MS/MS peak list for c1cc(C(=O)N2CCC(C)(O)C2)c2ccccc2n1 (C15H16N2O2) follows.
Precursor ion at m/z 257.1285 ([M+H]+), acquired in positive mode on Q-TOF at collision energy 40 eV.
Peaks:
x=257.129 y=199 C15H17N2O2+; x=229.134 y=57 C14H17N2O+; x=211.088 y=54 C13H11N2O+; x=171.092 y=66 C11H11N2+; x=158.061 y=67 C10H8NO+; x=130.066 y=1000 C9H8N+; x=129.058 y=367 C9H7N+; x=128.051 y=83 C9H6N+
